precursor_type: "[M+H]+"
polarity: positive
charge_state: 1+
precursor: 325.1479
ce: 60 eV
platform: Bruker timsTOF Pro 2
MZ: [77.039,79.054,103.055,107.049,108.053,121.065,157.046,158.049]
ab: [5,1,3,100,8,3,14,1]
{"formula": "C15H18F2N4O2", "smiles": "CC(Cn1cncn1)NC(=O)CCc1ccc(OC(F)F)cc1"}
